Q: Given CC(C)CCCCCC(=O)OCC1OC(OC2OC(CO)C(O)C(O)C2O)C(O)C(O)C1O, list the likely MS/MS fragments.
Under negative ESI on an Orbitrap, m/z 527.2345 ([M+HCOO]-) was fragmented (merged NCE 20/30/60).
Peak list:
Mz = [44.998, 59.014, 71.014, 73.029, 85.029, 87.009, 89.024, 101.024, 113.024, 119.035, 143.035, 157.123, 161.045, 171.139, 323.096, 341.107, 481.227];
ab = [4, 18, 10, 8, 5, 33, 7, 31, 5, 3, 13, 100, 5, 4, 91, 4, 12];
annotation = ["CHO2-", "C2H3O2-", "C3H3O2-", "C3H5O2-", "C4H5O2-", "C3H3O3-", "C3H5O3-", "C4H5O3-", "C5H5O3-", "C4H7O4-", "C6H7O4-", "C9H17O2-", "C6H9O5-", "C10H19O2-", "C12H19O10-", "C12H21O11-", "C21H37O12-"]
